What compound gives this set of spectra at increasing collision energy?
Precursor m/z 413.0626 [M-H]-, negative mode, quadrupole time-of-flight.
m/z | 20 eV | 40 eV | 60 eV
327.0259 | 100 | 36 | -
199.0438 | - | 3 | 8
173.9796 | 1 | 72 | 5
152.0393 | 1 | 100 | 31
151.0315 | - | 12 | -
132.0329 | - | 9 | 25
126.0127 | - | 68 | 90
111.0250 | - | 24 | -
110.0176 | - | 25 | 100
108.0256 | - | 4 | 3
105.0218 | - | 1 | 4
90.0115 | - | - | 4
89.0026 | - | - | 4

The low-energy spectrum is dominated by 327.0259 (C13H9F2N2O4S-), the high-energy spectrum by 110.0176 (C6H3FO-).
1. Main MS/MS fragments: 327.0259 C13H9F2N2O4S-; 151.0315 C7H4FN2O-; 132.0329 C7H4N2O-; 111.0250 C6H4FO-; 110.0176 C6H3FO-
2. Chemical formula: C17H16F2N2O6S
3. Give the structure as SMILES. NC(=O)c1ccc(NS(=O)(=O)c2ccc(OCCCC(=O)O)c(F)c2)c(F)c1
